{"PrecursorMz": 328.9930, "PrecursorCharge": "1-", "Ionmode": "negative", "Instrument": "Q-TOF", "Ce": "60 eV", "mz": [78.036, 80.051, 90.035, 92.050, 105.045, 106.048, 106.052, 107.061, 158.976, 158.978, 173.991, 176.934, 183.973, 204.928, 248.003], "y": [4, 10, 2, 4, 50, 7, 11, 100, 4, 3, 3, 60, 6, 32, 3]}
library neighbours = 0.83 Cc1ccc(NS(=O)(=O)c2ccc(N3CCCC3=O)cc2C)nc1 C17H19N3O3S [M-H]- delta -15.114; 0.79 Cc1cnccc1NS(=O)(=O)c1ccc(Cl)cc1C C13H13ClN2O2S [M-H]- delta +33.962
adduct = [M-H]-
formula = C13H12Cl2N2O2S
name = 4,5-dichloro-2-methyl-N-(3-methylpyridin-2-yl)benzene-1-sulfonamide
smiles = Cc1cc(Cl)c(Cl)cc1S(=O)(=O)Nc1ncccc1C
